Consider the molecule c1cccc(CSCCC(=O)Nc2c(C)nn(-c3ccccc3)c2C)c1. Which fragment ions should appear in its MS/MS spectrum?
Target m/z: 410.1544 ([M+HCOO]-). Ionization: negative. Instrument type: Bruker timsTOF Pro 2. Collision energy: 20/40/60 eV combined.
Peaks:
122.023=59
123.027=758
143.062=21
240.115=999
364.151=573
Collision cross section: 208.1
